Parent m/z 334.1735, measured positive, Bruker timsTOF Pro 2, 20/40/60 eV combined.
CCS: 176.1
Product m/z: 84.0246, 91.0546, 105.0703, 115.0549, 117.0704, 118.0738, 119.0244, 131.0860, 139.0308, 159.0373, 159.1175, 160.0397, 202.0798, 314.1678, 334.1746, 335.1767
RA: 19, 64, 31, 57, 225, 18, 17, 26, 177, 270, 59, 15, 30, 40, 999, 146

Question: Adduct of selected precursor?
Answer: [M+H]+
Question: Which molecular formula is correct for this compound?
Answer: C18H21F2N3O
Question: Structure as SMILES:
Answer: CC1CC(c2ccccc2)C(C)N1C(=O)c1ccnn1CC(F)F
